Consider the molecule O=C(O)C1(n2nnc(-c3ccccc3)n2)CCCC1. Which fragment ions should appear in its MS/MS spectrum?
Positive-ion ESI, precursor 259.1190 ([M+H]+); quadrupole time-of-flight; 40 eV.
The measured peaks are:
77.039 | 10 (C6H5+)
89.039 | 5
90.047 | 33
91.055 | 21
92.052 | 5
104.050 | 100
119.061 | 33
147.067 | 42 (C7H7N4+)
